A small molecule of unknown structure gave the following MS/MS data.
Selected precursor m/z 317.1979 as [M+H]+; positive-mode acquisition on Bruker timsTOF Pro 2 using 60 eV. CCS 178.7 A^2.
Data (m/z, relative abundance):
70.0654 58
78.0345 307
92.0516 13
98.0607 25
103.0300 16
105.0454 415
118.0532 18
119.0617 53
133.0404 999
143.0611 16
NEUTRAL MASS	316.1899
PRECURSOR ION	C17H25N4O2+
FRAGMENTS	133.0404 C7H5N2O+, 119.0617 C7H7N2+, 105.0454 C6H5N2+, 78.0345 C5H4N+, 70.0654 C4H8N+
FORMULA	C17H24N4O2
RDBE	8
GROUPS	amide; tertiary amine; nitrile; morpholine
SMILES	CN(CC1CC1)CC1CN(C(=O)c2cc(C#N)cn2C)CCO1
